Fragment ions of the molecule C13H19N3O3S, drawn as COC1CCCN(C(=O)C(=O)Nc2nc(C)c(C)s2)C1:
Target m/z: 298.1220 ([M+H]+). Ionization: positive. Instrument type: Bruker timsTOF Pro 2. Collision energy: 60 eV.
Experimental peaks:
84.082 , 7; 85.011 , 24; 87.027 , 32; 100.022 , 6; 127.033 , 12; 128.017 , 25; 155.028 , 100
